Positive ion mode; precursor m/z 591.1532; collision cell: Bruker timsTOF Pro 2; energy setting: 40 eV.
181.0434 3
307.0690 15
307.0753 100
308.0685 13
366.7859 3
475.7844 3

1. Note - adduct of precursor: [2M+Na]+
2. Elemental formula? C12H16N2O4S
3. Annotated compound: (2R,3S)-4-(benzenesulfonyl)-2-methylmorpholine-3-carboxamide
4. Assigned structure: CC1OCCN(S(=O)(=O)c2ccccc2)C1C(N)=O
